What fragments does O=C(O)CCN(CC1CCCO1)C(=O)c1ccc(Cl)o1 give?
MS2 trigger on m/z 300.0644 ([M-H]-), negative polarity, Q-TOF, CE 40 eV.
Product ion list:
192.067 <1.000> (C10H10NO3-) | 100.980 <0.510> (C4H2ClO-) | 65.004 <0.242> (C4HO-) | 228.044 <0.104> (C10H11ClNO3-)
